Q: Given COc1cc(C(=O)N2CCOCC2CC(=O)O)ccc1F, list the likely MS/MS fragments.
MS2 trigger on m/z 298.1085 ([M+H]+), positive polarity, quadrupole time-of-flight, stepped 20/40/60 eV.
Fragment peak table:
75.0238 / 3%
77.0394 / 8%
86.0609 / 5%
95.0296 / 15%
97.0453 / 3%
110.0167 / 8%
125.0403 / 20%
153.0358 / 100%
238.0882 / 5%
